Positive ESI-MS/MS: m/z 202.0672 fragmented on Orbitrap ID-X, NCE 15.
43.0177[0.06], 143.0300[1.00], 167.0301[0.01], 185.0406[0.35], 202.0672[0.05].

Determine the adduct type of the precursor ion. [M+H]+
Which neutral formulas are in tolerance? C9H9F2NO2 (-1.1 ppm), C4H10ClF2N5 (+3.2 ppm), C12H8FNO (+4.6 ppm)
Formula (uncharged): C9H9F2NO2
Peak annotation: 185.0406 C9H7F2O2+; 43.0177 C2H3O+
Which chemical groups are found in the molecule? carboxylic acid; primary amine; benzene ring; aryl fluoride
Proposed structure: c1(F)cc(F)ccc1C(N)CC(=O)O
